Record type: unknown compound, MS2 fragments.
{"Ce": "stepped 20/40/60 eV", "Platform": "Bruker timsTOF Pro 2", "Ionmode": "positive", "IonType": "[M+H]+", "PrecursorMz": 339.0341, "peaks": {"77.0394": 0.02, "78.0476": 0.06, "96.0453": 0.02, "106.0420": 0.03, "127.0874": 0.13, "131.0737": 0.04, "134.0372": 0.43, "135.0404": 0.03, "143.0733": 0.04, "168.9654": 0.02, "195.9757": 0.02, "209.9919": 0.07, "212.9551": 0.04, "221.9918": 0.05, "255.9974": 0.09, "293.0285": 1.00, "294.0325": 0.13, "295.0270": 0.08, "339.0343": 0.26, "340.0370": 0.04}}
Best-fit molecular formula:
C14H15BrN2O3
Tentative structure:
Cc1conc1CN(C)C(C(=O)O)c1cccc(Br)c1
